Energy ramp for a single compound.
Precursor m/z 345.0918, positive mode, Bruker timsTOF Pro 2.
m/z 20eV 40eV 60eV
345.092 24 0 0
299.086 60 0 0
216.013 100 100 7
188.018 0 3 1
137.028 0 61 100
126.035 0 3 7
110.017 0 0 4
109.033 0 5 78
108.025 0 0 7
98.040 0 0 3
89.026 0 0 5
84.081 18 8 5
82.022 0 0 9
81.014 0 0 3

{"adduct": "[M+H]+", "fragments": "299.086 C13H16FN2O3S+, 216.013 C8H7FNO3S+, 84.081 C5H10N+", "formula": "C14H17FN2O5S", "name": "1-(4-fluoro-3-methanesulfonamidobenzoyl)-2-methylpyrrolidine-2-carboxylic acid", "smiles": "c1(F)ccc(C(=O)N2CCCC2(C)C(=O)O)cc1NS(C)(=O)=O"}
